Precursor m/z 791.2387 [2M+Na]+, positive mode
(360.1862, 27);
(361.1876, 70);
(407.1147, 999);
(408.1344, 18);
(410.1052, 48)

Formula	C19H20N4O3S
Instrument	Bruker timsTOF Pro 2
Collision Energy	40 eV
Ccs	273.8
